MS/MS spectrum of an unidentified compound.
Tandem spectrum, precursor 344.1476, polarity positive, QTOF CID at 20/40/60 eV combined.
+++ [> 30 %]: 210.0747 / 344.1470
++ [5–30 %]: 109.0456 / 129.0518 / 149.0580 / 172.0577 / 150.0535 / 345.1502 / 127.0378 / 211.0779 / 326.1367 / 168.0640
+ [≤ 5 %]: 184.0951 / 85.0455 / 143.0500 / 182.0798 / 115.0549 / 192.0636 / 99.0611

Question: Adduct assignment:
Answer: [M+H]+
Question: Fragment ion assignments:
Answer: 210.0747 C8H11F3NO2+; 129.0518 C4H8F3O+; 109.0456 C4H7F2O+
Question: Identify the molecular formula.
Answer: C17H20F3NO3
Question: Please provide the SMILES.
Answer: O=C(N1CCC(C(O)C(F)(F)F)CC1)C1(O)Cc2ccccc2C1
